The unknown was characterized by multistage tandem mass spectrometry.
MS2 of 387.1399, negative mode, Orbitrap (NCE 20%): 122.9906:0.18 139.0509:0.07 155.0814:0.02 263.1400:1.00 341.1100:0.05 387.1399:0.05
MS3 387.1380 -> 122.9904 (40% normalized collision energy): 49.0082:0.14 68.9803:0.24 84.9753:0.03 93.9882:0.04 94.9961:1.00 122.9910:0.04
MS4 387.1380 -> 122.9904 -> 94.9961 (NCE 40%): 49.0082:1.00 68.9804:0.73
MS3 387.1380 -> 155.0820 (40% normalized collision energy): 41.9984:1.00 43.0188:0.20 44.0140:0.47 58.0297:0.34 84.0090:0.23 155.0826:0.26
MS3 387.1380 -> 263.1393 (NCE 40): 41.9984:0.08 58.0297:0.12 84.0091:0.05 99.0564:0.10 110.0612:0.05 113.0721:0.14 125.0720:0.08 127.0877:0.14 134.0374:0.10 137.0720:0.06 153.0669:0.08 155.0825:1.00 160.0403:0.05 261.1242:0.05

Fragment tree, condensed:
C20H23N2O4S- -(C14H20N2O3)-> C6H3OS- -(CO)-> C5H3S-
C20H23N2O4S- -(C13H12O2S)-> C7H11N2O2-
C20H23N2O4S- -(C6H4OS)-> C14H19N2O3-
- Give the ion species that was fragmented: [M-H]-
- MolecularFormula: C20H24N2O4S
- Structure, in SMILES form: COc1ccc(C(O)CNC(=O)C2CCCN2C(=O)Cc2cccs2)cc1
